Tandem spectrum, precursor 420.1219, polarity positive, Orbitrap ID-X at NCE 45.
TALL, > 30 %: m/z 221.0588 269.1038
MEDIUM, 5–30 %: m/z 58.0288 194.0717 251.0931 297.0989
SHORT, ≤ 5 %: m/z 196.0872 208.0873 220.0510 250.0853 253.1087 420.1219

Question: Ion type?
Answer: [M+H]+
Question: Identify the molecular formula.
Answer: C22H18ClN5O2
Question: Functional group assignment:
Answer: amide; benzene ring; imidazole; aryl chloride
Question: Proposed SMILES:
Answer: CNC(=O)c1ccc(-c2cnc3cnc(C(=O)N(C)c4ccc(Cl)cc4)cn23)cc1
